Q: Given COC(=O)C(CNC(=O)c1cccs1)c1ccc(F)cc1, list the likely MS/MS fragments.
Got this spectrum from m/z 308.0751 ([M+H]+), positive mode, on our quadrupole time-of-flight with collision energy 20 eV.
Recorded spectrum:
m/z, intensity
110.991, 100
121.045, 4
140.017, 12
205.049, 8
248.055, 75
276.049, 40
308.076, 2
Collision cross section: 165.3
